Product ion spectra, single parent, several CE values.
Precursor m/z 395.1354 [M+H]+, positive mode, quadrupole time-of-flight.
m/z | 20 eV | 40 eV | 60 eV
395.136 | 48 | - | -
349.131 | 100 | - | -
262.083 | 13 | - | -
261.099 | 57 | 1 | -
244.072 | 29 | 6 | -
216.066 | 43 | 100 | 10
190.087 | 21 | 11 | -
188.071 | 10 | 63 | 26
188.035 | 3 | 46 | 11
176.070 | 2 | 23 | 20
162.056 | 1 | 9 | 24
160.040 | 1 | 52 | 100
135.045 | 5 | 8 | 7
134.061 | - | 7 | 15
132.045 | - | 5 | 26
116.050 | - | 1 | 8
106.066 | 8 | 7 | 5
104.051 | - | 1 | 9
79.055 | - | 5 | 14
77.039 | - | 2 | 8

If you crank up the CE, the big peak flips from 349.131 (C19H17N4O3+) to 160.040 (C9H6NO2+).
What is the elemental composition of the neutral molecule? C20H18N4O5. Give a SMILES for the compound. Cc1c(C(=O)NC(C(=O)O)c2ccccc2)nnn1-c1ccc2c(c1)OCCO2. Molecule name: (2S)-2-{[1-(2,3-dihydro-1,4-benzodioxin-6-yl)-5-methyl-1H-1,2,3-triazol-4-yl]formamido}-2-phenylacetic acid.
